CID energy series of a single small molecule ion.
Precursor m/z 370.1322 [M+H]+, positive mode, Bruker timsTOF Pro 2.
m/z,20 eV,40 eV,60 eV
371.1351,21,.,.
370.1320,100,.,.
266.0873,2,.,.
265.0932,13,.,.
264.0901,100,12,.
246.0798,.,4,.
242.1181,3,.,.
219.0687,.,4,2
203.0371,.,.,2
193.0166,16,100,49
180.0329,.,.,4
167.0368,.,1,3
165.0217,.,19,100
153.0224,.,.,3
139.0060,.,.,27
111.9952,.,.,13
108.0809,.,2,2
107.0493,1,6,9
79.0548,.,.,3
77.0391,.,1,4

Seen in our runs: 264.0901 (C13H15ClN3O+) tops the low-energy scan, 165.0217 (C8H6ClN2+) tops the high-energy scan.
- Peak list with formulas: 264.0901 C13H15ClN3O+; 193.0166 C9H6ClN2O+; 165.0217 C8H6ClN2+
- So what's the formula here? C20H20ClN3O2
- Best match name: 7-chloro-2-[(2,2-dimethyl-2,3,4,5-tetrahydro-1,4-benzoxazepin-4-yl)methyl]-4H-pyrido[1,2-a]pyrimidin-4-one
- Structure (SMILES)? CC1(C)CN(Cc2cc(=O)n3cc(Cl)ccc3n2)Cc2ccccc2O1
